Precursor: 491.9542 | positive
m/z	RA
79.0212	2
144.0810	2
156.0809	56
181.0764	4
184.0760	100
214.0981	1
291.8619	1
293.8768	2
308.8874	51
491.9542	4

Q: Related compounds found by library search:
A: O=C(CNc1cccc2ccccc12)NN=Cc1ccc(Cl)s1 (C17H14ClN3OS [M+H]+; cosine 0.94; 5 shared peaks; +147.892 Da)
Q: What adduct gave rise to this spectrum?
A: [M+H]+
Q: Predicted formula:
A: C19H15Br2N3O3
Q: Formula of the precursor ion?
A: C19H16Br2N3O3+
Q: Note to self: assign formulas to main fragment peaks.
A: 308.8874 C7H7Br2N2O2+; 184.0760 C12H10NO+; 181.0764 C12H9N2+; 156.0809 C11H10N+
Q: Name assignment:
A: Glycine, N-2-naphthalenyl-, 2-[(3,5-dibromo-2,4-dihydroxyphenyl)methylene]hydrazide
Q: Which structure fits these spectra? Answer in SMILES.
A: O=C(CNc1ccc2ccccc2c1)NN=Cc1cc(Br)c(O)c(Br)c1O
Q: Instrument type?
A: Orbitrap ID-X
Q: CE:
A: 15% (normalized)
